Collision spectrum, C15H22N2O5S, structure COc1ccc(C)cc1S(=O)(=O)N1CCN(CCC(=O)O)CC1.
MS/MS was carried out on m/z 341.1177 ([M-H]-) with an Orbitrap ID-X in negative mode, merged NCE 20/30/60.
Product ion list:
high [>30%]: 255.0803, 269.0958, 341.1172
mid [5-30%]: 63.9619, 64.9697, 71.0133, 107.0497, 122.0368, 149.0384, 200.0381, 237.0696
low [<5%]: 185.0271
